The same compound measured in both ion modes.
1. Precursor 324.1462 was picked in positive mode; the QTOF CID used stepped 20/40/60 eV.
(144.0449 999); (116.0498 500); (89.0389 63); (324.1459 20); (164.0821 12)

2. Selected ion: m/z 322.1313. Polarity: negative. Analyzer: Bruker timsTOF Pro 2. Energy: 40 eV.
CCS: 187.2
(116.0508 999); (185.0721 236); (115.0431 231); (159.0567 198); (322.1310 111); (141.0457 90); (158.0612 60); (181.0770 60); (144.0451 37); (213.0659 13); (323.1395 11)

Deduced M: 323.1389 from 324.1462 as [M+H]+, 323.1386 from 322.1313 as [M-H]-.
1. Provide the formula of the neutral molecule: C17H17N5O2
2. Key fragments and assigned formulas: from the [M+H]+ precursor, 144.0449 C9H6NO+, 116.0498 C8H6N+
3. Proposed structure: Cn1cc(N2CCC(NC(=O)c3ccc4cc[nH]c4c3)C2=O)cn1
